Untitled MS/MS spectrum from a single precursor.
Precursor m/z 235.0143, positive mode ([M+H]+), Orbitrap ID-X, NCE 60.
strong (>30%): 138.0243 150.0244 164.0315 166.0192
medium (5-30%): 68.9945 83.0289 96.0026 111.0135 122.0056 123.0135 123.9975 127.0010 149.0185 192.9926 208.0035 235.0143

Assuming [M+H]+, subtracting the adduct gives 235.0143 - 1.0073 = 234.0070 Da for the neutral.
At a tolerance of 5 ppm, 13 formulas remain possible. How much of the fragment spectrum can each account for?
C7H7ClF4O2 -0.2 ppm, 50%
C8H5F3N2OS -1.9 ppm, 96%
C5H12ClFN2OS2 +2.8 ppm, 22%
C11H4F2N2S +3.0 ppm, 23%
C10H9ClF2S -4.8 ppm, 16%
Evidence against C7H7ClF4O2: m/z 122.0056 is matched only by C6H4NS+ from C8H5F3N2OS.
Fragment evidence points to C8H5F3N2OS; deviation -1.9 ppm, 6 rings plus double bonds.
Breaking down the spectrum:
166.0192 C7H6N2OS+, loss of CF3
150.0244 C7H6N2S+, loss of CF3O
138.0243 C6H6N2S+, loss of C2F3O
123.0135 C6H5NS+, loss of C2HF3NO
122.0056 C6H4NS+, loss of C2H2F3NO
68.9945 CF3+, loss of C7H6N2OS
Cleavage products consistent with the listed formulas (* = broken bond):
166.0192 *Oc1ccc2nc(N)sc2c1
150.0244 *c1ccc2nc(N)sc2c1
68.9945 *C(F)(F)F
The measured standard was riluzole (C8H5F3N2OS), SMILES Nc1nc2ccc(OC(F)(F)F)cc2s1.
